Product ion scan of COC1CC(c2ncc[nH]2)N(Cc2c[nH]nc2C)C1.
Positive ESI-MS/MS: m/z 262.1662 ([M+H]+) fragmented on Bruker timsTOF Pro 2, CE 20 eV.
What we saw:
pico 68.0496 intens. 2
pico 69.0450 intens. 18
pico 95.0604 intens. 58
pico 100.0758 intens. 51
pico 168.1138 intens. 100
pico 180.1140 intens. 5
pico 194.1294 intens. 49
pico 262.1657 intens. 4
